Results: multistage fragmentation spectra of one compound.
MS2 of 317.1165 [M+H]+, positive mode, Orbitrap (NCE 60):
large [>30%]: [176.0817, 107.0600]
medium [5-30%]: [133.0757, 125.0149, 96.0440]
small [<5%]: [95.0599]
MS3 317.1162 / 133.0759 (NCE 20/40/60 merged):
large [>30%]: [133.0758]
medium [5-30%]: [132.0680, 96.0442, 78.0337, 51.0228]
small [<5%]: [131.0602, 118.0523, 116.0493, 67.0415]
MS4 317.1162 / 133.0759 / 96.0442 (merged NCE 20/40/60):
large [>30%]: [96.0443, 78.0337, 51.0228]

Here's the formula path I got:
C16H18ClN4O+, minus C8H9ClN2O gives C8H9N2+
{"formula": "C16H17ClN4O", "smiles": "O=C(NCc1ccc(Cl)cc1)NC1CN(c2ccccn2)C1"}
